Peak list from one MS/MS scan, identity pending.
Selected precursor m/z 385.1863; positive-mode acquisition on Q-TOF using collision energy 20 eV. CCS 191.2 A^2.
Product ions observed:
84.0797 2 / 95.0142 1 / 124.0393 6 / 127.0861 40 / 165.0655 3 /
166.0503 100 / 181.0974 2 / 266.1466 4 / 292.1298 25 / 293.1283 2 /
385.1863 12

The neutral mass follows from [M+H]+ as 385.1863 - 1.0073 = 384.1790 Da.
10 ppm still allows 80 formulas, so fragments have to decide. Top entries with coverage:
C14H25N8O3P +0.8 ppm, 100%
C20H24N4O4 -1.9 ppm, 100%
C13H21FN10O3 +2.1 ppm, 100%
C13H24N10O2S -3.7 ppm, 100%
C17H25FN4O5 -4.9 ppm, 100%
Equal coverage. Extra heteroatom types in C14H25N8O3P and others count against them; C20H24N4O4 stands (-1.9 ppm, RDBE 11).
Taking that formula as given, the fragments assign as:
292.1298 C14H18N3O4+, loss of C6H7N
166.0503 C8H8NO3+, loss of C12H17N3O
165.0655 C8H9N2O2+, loss of C12H16N2O2
127.0861 C6H11N2O+, loss of C14H14N2O3
124.0393 C6H6NO2+, loss of C14H19N3O2
Fragmentation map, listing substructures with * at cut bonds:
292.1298 *C(=O)N1CCC(NC(=O)CCNC(=O)c2ccco2)CC1
166.0503 *C(=O)CCNC(=O)c1ccco1
165.0655 *CC(=O)NC1CCN(C(*)=O)CC1
124.0393 *CNC(=O)c1ccco1
Answer: 4-{3-[(furan-2-yl)formamido]propanamido}-N-phenylpiperidine-1-carboxamide; C20H24N4O4; c1coc(C(=O)NCCC(=O)NC2CCN(C(=O)Nc3ccccc3)CC2)c1
Be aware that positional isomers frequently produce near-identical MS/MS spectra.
